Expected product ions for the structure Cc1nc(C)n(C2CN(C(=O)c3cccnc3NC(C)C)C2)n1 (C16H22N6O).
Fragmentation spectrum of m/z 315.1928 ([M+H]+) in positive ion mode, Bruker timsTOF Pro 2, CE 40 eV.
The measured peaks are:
strong (>30%): 121.040 [C6H5N2O+] 145.077 [C9H9N2+]
medium (5-30%): 93.045 [C5H5N2+] 163.087 [C9H11N2O+]
weak (<5%): 98.072 [C4H8N3+] 123.056 [C6H7N2O+] 154.098
CCS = 180.7
